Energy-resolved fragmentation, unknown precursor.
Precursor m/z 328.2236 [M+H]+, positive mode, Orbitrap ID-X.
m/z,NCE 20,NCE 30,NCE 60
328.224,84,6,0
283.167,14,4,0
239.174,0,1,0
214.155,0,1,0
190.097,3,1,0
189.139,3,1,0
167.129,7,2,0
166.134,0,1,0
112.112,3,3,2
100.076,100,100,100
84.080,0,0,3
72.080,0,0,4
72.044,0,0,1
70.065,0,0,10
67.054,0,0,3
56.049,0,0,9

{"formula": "C16H29N3O4", "smiles": "CC(C)CC(C(=O)O)N1CCN(C(=O)CN2CCOCC2)CC1"}
